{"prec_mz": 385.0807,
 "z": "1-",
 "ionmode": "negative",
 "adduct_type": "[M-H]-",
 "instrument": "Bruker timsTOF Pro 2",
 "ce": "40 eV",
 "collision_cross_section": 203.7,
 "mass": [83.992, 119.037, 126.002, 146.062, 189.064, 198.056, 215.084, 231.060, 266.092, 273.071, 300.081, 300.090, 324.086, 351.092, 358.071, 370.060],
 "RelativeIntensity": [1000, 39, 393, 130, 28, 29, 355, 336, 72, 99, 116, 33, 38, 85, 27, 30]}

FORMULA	C18H18N4O2S2
SMILES	N(C(=O)c1ccc(C(=O)NC(C)c2cncs2)cc1)C(C)c1cncs1
